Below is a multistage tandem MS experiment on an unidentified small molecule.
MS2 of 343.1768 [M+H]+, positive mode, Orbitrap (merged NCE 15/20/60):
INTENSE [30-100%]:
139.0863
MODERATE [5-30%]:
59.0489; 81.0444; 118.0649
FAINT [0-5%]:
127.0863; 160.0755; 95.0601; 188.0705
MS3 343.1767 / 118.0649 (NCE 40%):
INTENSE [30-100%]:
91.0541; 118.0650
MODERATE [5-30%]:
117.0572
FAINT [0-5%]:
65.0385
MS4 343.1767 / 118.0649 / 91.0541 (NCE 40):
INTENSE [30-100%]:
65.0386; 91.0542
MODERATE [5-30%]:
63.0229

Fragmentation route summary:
C18H23N4O3+, minus C10H15N3O3 gives C8H8N+, minus CHN gives C7H7+
{"formula": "C18H22N4O3", "smiles": "C(=O)(NCc1cnn(CCOC)c1)C1Cc2ccccc2N1C(C)=O"}
